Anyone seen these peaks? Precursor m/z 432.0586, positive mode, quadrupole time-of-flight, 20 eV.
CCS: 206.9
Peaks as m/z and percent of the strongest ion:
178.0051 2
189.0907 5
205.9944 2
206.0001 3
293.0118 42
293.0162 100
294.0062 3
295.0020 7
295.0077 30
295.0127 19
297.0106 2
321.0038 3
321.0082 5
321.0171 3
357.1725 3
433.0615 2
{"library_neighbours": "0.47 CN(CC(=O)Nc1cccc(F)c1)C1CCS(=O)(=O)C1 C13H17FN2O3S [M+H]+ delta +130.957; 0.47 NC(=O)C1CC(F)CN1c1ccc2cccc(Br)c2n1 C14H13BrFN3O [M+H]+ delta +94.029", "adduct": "[M+H]+", "candidate_formulas": "C15H18ClF3NO6P (+0.2 ppm), C20H15ClFN3O3S (+1.5 ppm), C14H15F5N3O3PS (+4.9 ppm), C19H12F3N5S2 (+6.3 ppm); 293 CHNOPSFCl formulas within 10 ppm", "formula": "C20H15ClFN3O3S", "fragments": "321.0082 C14H10ClN2O3S+", "smiles": "O=C(Nc1cccc(F)c1)C1CSCN1C(=O)c1cc(-c2cccc(Cl)c2)no1"}
